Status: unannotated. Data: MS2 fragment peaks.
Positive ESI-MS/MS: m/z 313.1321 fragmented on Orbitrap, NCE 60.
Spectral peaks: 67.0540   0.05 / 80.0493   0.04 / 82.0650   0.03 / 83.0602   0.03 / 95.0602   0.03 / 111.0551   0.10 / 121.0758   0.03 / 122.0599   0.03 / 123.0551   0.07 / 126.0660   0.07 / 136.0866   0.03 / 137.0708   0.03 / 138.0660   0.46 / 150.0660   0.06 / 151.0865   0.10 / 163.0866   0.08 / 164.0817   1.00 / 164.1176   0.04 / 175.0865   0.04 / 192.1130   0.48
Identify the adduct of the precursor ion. [M+H]+. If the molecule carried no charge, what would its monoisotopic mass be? 312.1256. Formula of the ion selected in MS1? C13H21N4O3S+. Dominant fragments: 192.1130 C10H14N3O+, 164.0817 C8H10N3O+, 151.0865 C8H11N2O+, 138.0660 C6H8N3O+, 111.0551 C5H7N2O+. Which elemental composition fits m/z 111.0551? C5H7N2O+. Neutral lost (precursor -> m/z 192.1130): C3H7NO2S. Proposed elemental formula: C13H20N4O3S. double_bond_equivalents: 6. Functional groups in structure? aniline nitrogen, sulfonamide, piperidine. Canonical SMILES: Cn1ccnc(N2CCCC(NS(=O)(=O)C3CC3)C2)c1=O.
